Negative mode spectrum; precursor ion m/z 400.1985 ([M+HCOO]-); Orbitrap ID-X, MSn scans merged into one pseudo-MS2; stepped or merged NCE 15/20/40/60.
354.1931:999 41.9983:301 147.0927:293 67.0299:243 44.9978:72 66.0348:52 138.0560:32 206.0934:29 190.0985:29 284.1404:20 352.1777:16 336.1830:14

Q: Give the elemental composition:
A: C19H25N5O2
Q: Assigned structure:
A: Cc1nc(C2CC2)nc(C)c1C(=O)NC1CC(Cn2cccn2)CC1O
